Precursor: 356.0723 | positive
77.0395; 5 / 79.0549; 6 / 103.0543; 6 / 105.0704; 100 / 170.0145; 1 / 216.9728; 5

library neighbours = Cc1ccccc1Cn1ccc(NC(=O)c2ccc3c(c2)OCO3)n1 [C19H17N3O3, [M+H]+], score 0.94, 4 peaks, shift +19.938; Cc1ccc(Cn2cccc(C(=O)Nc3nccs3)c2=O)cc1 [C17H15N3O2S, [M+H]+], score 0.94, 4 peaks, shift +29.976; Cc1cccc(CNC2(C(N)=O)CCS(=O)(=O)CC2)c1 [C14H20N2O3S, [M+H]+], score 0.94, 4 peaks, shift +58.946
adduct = [M+NH4]+
neutral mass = 338.0380
formula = C16H15ClO4S
fragments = 216.9728 C8H6ClO3S+, 105.0704 C8H9+, 103.0543 C8H7+, 79.0549 C6H7+, 77.0395 C6H5+
name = 6-chloro-7-(2-phenylethanesulfonyl)-2,3-dihydro-1,4-benzodioxine
smiles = O=S(=O)(CCc1ccccc1)c1cc2c(cc1Cl)OCCO2
instrument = Bruker timsTOF Pro 2
collision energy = 40 eV
ccs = 179.0
